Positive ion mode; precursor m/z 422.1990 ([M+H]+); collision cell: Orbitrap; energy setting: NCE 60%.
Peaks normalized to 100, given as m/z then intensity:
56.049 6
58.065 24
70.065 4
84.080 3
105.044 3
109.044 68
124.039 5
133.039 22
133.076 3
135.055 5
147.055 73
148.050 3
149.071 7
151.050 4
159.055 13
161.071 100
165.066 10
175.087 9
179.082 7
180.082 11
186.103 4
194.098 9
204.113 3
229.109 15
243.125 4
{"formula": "C23H24FN5O2", "smiles": "O=C(Cc1ccc(F)cc1)N1CCCN(c2ncccc2-c2nc(C3CC3)no2)CC1", "name": "1-{4-[3-(3-CYCLOPROPYL-1,2,4-OXADIAZOL-5-YL)PYRIDIN-2-YL]-1,4-DIAZEPAN-1-YL}-2-(4-FLUOROPHENYL)ETHAN-1-ONE"}
